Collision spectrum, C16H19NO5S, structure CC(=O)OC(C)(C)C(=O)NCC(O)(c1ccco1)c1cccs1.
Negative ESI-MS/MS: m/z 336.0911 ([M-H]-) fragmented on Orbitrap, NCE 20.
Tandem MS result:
41.998[11]; 59.013[32]; 103.039[11]; 149.060[7]; 166.050[4]; 192.065[39]; 210.076[100]; 226.053[4]; 252.086[10]; 294.079[19]
